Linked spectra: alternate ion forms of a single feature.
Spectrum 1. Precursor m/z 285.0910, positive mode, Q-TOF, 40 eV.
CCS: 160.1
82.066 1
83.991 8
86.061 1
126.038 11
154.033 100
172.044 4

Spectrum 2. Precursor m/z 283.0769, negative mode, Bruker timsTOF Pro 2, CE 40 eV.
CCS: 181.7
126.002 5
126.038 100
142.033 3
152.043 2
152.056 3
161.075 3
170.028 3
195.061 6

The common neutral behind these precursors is 284.0837 from 285.0910 as [M+H]+; 284.0842 from 283.0769 as [M-H]-.
{"formula": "C12H16N2O4S", "fragments": "from the [M-H]- precursor, 195.061 C9H11N2OS-; 142.033 C6H8NOS-; 126.038 C6H8NS-", "smiles": "CC(C)c1nc(C(=O)N2CCOC(C(=O)O)C2)cs1"}
